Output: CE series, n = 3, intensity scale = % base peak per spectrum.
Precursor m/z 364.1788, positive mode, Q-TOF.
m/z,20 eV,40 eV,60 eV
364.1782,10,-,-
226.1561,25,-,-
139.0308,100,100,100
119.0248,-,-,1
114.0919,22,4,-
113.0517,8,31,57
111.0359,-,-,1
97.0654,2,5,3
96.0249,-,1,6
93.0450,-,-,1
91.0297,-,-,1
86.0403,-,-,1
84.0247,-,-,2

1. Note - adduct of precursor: [M+H]+
2. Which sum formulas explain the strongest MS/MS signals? 139.0308 C6H4FN2O+, 114.0919 C6H12NO+, 113.0517 C5H6FN2+
3. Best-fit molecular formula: C17H22FN5O3
4. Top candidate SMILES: CC(C)c1noc(C(NC(=O)Nc2ccncc2F)C2CCOCC2)n1
